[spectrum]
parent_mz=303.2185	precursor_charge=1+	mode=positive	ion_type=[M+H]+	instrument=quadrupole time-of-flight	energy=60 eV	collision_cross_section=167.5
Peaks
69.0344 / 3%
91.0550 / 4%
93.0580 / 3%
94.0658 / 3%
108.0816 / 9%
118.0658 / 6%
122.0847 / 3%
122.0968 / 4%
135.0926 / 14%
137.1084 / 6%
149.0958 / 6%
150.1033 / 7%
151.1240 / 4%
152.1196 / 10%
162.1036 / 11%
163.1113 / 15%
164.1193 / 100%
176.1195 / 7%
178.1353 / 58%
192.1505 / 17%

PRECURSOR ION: C17H27N4O+
FRAGMENTS: 192.1505 C11H18N3+, 178.1353 C10H16N3+, 164.1193 C9H14N3+
FORMULA: C17H26N4O
GROUPS: amide, pyrimidine
SMILES: C1CCN(C(=O)C2CC2)CCN1c1nc(CC)cc(CC)n1
